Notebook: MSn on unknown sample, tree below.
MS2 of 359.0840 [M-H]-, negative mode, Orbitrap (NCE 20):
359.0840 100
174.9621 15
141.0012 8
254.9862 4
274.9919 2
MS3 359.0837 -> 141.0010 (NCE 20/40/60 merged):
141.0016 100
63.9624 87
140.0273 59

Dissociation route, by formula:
C15H20ClN2O4S- -(C9H15ClN2O2)-> C6H5O2S-
Which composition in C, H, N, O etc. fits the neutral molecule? C15H21ClN2O4S
Suggested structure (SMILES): N(CC1(O)CCCC1)C(=O)C(C)NS(=O)(=O)c1ccc(Cl)cc1
